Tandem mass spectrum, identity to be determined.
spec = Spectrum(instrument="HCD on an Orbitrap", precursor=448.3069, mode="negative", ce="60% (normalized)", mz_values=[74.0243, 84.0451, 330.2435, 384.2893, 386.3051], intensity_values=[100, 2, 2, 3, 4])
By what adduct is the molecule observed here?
[M-H]-
What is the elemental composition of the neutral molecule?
C26H43NO5
Identify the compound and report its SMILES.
CC(CCC(=O)NCC(=O)O)C1CCC2C3C(O)CC4CC(O)CCC4(C)C3CCC12C
Family-level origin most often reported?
Hominidae
